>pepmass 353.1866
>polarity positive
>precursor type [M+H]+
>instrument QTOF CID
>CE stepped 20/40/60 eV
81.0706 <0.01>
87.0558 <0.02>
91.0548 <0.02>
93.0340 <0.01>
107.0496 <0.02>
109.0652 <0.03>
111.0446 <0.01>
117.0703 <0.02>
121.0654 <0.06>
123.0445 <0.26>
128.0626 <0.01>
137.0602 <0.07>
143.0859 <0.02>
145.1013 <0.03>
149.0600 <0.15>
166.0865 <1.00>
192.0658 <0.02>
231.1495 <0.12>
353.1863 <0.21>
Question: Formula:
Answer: C21H24N2O3
Question: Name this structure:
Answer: 8-hydroxy-N-[(2-methyl-2,3-dihydro-1H-inden-2-yl)methyl]-2,3,4,5-tetrahydro-1,4-benzoxazepine-4-carboxamide
Question: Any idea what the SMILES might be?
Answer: CC1(CNC(=O)N2CCOc3cc(O)ccc3C2)Cc2ccccc2C1
